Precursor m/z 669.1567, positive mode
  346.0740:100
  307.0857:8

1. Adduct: [2M+Na]+
2. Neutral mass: 323.0837
3. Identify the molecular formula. C15H15ClFN3O2
4. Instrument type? Bruker timsTOF Pro 2
5. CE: 60 eV
6. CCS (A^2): 238.5
